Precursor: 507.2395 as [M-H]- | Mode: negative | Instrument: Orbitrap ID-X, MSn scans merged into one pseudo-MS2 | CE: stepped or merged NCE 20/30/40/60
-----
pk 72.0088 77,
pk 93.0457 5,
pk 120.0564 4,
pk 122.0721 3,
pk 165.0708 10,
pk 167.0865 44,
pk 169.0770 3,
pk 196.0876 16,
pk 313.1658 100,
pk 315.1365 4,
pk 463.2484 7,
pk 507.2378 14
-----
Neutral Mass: 508.2474
Formula: C31H32N4O3
Fragments: 313.1658 C17H21N4O2-; 167.0865 C13H11-; 72.0088 C2H2NO2-
Smiles: Cc1cc(Cn2cnc3c2CC(C(=O)O)N(C(=O)C(c2ccccc2)c2ccccc2)C3)ccc1N(C)C
